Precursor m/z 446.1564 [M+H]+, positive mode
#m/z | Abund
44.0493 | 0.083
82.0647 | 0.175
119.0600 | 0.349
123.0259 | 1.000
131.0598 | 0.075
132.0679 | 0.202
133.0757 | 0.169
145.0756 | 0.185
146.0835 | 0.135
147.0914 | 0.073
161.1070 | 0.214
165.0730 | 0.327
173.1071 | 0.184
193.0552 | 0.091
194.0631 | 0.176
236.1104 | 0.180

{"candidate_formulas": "C22H27N3O3S2 (-0.6 ppm), C22H19N7O4 (-1.6 ppm), C16H23F4N3O7 (+4.3 ppm); 108 CHNOPSFCl formulas within 5 ppm", "formula": "C22H27N3O3S2", "precursor_ion": "C22H28N3O3S2+", "smiles": "CC(C)Sc1ccc(CC(=O)NCCN2c3ccccc3N(C3CC3)S2(=O)=O)cc1", "instrument": "Orbitrap ID-X", "collision_energy": "NCE 60%"}
